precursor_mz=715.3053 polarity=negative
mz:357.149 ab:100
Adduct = [2M-H]-
Neutral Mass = 358.1562
Formula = C16H26N2O5S
Instrument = Bruker timsTOF Pro 2
Collision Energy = 40 eV
Ccs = 272.4
